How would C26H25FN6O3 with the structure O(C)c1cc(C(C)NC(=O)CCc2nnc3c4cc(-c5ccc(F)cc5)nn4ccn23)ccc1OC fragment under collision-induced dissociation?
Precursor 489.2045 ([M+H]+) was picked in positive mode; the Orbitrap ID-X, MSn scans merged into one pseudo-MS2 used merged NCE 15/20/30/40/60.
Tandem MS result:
165.091 100 C10H13O2+
91.054 22 C7H7+
150.068 19
325.121 16 C16H14FN6O+
79.054 13 C6H7+
134.073 12
135.044 10 C8H7O2+
77.038 10 C6H5+
121.065 10 C8H9O+
119.049 10 C8H7O+
266.084 10 C14H9FN5+
103.054 9 C8H7+
489.203 9 C26H26FN6O3+
105.070 9 C8H9+
107.049 9 C7H7O+
308.094 8 C16H11FN5O+
95.049 7 C6H7O+
133.065 6 C9H9O+
78.046 4
118.041 4
